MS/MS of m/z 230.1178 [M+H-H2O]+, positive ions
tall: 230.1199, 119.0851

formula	C14H17NO3
fragments	119.0851 C9H11+
smiles	N(CCc1ccc(C)cc1)C(=O)C1CC1C(=O)O
instrument	Bruker timsTOF Pro 2
collision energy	20 eV
ccs	148.5
